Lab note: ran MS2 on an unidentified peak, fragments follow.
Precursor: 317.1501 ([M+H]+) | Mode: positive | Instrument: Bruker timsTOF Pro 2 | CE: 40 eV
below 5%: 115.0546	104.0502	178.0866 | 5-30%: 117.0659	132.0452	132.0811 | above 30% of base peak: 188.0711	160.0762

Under [M+H]+, neutral M equals 317.1501 - 1.0073 = 316.1428 Da.
The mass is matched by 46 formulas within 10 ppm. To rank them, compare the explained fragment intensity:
C10H20N8O2S -0.5 ppm, 100%
C17H20N2O4 +1.6 ppm, 100%
C15H17FN6O -6.2 ppm, 100%
C10H17FN8O3 +6.5 ppm, 100%
C8H22FN6O4P +1.3 ppm, 96%
Coverage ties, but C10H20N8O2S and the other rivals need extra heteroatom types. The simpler C17H20N2O4 is right (+1.6 ppm; RDBE 9).
Identify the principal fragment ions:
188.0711 C11H10NO2+, loss of C6H11NO2
160.0762 C10H10NO+, loss of C7H11NO3
132.0811 C9H10N+, loss of C8H11NO4
132.0452 C8H6NO+, loss of C9H15NO3
115.0546 C9H7+, loss of C8H14N2O4
Correct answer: CC1(C(=O)O)CCN(C(=O)c2cccc(N3CCCC3=O)c2)C1 with formula C17H20N2O4
Stereochemistry: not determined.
